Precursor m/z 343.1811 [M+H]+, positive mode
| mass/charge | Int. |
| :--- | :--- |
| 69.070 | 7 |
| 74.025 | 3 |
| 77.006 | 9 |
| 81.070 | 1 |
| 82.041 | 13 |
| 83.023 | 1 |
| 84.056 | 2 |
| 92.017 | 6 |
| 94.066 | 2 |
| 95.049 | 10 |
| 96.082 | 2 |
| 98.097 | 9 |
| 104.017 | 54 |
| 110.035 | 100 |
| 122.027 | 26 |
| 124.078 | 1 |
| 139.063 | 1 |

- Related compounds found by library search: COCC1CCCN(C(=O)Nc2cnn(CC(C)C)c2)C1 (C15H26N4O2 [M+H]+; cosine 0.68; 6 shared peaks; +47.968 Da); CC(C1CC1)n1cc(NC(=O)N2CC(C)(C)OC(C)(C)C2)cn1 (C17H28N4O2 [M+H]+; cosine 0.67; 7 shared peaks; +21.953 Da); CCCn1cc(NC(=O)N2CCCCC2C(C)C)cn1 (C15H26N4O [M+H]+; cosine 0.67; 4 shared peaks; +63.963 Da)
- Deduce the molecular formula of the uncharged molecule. C15H26N4O3S
- Which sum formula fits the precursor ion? C15H27N4O3S+
- Can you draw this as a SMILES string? CC(C)(C)n1cc(NC(=O)N2CCC(C)(C)S(=O)(=O)CC2)cn1
- Proper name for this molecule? N-(1-tert-butyl-1H-pyrazol-4-yl)-7,7-dimethyl-1,1-dioxo-1lambda6,4-thiazepane-4-carboxamide
- MS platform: Bruker timsTOF Pro 2
- CE: 60 eV
